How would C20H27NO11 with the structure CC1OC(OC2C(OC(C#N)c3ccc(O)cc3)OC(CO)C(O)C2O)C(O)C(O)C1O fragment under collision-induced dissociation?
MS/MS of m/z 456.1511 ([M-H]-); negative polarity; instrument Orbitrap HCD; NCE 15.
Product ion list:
strong (>30%): 163.061 [C6H11O5-] 247.081 [C10H15O7-]
medium (5-30%): 89.024 [C3H5O3-] 101.024 [C4H5O3-] 103.040 [C4H7O3-] 119.035 [C4H7O4-] 205.071 [C8H13O6-] 307.102 325.112
weak (<5%): 59.014 [C2H3O2-] 143.035 [C6H7O4-] 145.051 [C6H9O4-]
